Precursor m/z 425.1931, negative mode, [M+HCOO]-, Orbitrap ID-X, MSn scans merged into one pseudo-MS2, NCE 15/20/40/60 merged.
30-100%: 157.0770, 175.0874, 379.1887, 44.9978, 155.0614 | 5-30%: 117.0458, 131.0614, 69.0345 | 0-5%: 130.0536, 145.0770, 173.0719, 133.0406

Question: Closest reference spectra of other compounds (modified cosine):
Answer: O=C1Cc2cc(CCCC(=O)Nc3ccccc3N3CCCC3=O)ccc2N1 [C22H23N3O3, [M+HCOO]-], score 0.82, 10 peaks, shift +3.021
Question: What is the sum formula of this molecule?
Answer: C20H24N6O2
Question: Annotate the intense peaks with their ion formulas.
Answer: 379.1887 C20H23N6O2-; 175.0874 C10H11N2O-; 157.0770 C10H9N2-; 155.0614 C10H7N2-; 117.0458 C7H5N2-
Question: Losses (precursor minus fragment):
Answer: CH2O2 (formic acid from the adduct) to 379.1887
Question: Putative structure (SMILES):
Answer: n1cccnc1N1CCCC(NC(=O)Nc2ccccc2N2CCCC2=O)C1
